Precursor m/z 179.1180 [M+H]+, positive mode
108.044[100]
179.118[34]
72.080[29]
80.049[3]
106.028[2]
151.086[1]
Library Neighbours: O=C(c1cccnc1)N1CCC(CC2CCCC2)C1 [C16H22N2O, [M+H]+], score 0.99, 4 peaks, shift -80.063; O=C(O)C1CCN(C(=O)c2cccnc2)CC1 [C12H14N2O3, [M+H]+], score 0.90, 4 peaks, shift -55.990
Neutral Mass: 178.1106
Candidate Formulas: C10H14N2O (+0.6 ppm)
Formula: C10H14N2O
Fragments: 108.044 C6H6NO+; 72.080 C4H10N+
Class: Organoheterocyclic compounds > Pyridines and derivatives > Pyridinecarboxylic acids and derivatives
Groups: amide; pyridine
Smiles: CCN(CC)C(=O)c1cccnc1
Name: Nikethamide
Instrument: Orbitrap ID-X
Collision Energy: 30% (normalized)
